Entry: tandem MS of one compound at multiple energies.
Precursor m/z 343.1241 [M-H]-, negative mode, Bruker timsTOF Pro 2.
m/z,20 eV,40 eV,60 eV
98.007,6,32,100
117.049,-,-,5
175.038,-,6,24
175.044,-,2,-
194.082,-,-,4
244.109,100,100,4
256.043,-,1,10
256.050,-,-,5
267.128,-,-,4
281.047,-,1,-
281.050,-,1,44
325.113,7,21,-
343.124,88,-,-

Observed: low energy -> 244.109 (C13H14N3O2-) base peak; high energy -> 98.007 (C4H4NS-) base peak.
1. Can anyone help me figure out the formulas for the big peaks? 325.113 C17H17N4OS-, 281.050 C14H9N4OS-, 244.109 C13H14N3O2-, 175.038 C8H5N3O2-, 98.007 C4H4NS-
2. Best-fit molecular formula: C17H20N4O2S
3. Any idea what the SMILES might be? Cc1ncc(C(=O)Nc2ccc(C(N)=O)c(N3CCCCC3)c2)s1
